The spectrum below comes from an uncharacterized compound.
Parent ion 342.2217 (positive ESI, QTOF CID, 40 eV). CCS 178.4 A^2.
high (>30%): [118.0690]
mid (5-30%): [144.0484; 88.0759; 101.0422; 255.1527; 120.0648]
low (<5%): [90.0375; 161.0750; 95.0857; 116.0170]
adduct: [M+H]+
formula: C17H31N3O2S
groups: tertiary amine; urea; thioether; morpholine
smiles: O=C(NCC1(N2CCOCC2)CCCCC1)N1CCCSCC1
